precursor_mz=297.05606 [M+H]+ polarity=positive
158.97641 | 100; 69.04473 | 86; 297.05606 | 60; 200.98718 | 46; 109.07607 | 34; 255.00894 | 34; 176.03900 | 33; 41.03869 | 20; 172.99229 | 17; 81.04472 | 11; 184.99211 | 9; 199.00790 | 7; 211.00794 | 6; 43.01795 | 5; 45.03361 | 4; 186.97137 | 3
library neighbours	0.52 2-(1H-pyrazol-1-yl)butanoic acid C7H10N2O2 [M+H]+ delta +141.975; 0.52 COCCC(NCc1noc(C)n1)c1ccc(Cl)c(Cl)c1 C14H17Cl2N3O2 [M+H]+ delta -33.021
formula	C14H14Cl2N2O
fragments	255.00894 C11H9Cl2N2O+; 200.98718 C9H7Cl2O+; 176.03900 C11H9Cl+; 172.99229 C8H7Cl2+; 158.97641 C7H5Cl2+; 109.07607 C6H9N2+; 69.04473 C3H5N2+; 41.03869 C3H5+
class	Benzene and substituted derivatives / Benzylethers
np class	Alkaloids / Histidine alkaloids / Imidazole alkaloids
groups	benzene ring; imidazole; aryl chloride
name	Enilconazole
smiles	C=CCOC(Cn1ccnc1)c1ccc(Cl)cc1Cl
reported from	Ganoderma lucidum
instrument	Orbitrap ID-X
collision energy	NCE 30
